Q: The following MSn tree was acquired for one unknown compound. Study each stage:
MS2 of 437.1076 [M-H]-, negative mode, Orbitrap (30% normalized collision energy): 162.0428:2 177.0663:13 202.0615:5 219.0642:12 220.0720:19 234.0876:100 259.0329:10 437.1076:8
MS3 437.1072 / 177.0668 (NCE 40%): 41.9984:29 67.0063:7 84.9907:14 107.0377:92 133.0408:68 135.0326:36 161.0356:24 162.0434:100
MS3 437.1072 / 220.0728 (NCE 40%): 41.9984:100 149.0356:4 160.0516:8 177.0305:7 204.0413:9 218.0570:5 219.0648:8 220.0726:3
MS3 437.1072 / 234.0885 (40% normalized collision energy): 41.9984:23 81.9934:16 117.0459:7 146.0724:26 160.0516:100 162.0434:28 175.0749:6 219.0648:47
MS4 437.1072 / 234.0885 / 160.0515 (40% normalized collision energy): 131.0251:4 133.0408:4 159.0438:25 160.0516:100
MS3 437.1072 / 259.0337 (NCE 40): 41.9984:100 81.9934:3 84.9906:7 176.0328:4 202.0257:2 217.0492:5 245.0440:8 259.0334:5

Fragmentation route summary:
C19H16F3N4O5-, minus C9H6F3NO2 gives C10H10N3O3-
C19H16F3N4O5-, minus C8H4F3NO2 gives C11H12N3O3-, minus C3H6O2 gives C8H6N3O-
{"formula": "C19H17F3N4O5", "smiles": "COc1c(C)cnc2c1c(=O)n(CC(=O)Nc1ccc(OC(F)(F)F)cc1)c(=O)n2C"}
